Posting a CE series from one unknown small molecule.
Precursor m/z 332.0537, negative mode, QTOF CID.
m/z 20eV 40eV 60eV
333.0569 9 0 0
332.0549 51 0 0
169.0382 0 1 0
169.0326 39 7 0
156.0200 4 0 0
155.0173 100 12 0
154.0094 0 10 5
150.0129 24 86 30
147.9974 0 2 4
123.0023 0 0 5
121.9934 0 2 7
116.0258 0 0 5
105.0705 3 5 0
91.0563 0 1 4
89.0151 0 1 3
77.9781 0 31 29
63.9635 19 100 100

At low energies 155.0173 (C7H7O2S-) dominates the spectrum; 63.9635 (O2S-) does so at high energies.
1. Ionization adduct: [M-H]-
2. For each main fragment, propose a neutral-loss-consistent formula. 169.0326 C8H9O2S-; 155.0173 C7H7O2S-; 150.0129 C6H4N3S-; 77.9781 CH2O2S-; 63.9635 O2S-
3. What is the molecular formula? C15H15N3O2S2
4. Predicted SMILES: O=S(=O)(CCNc1ncnc2sccc12)Cc1ccccc1
